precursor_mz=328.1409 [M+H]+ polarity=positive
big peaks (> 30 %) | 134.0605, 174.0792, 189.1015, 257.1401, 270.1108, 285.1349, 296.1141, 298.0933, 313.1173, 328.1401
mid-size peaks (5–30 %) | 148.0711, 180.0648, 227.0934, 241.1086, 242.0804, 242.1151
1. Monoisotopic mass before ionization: 327.1331
2. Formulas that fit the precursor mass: C15H25Cl2F2N (+1.3 ppm), C16H17N5O3 (+1.5 ppm), C13H23F2NO4S (+6.2 ppm), C14H16F3N5O (+9.0 ppm); 41 CHNOPSFCl formulas within 10 ppm
3. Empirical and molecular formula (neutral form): C16H17N5O3
4. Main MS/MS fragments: 313.1173 C15H15N5O3+; 298.0933 C14H12N5O3+; 296.1141 C15H14N5O2+; 134.0605 C8H8NO+
5. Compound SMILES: COc1ccc(C)cc1N1CCn2c1nc1c2c(=O)[nH]c(=O)n1C
6. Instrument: Bruker timsTOF Pro 2
7. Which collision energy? 40 eV
8. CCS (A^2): 175.9
